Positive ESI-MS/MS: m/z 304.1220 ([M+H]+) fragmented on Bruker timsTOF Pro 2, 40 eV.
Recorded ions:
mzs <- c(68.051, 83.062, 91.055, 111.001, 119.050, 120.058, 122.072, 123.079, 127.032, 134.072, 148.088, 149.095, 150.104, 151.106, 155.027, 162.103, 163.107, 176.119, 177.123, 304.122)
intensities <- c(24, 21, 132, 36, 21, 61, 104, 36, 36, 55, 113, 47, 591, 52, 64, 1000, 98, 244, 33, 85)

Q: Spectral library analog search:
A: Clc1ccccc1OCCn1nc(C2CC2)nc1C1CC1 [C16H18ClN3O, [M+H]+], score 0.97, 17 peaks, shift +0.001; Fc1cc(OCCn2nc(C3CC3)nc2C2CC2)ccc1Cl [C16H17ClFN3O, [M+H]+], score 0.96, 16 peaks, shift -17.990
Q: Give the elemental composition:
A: C16H18ClN3O
Q: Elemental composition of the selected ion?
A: C16H19ClN3O+
Q: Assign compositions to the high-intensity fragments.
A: 176.119 C10H14N3+; 162.103 C9H12N3+; 91.055 C7H7+
Q: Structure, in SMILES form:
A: c1c(Cl)cccc1OCCn1nc(C2CC2)nc1C1CC1
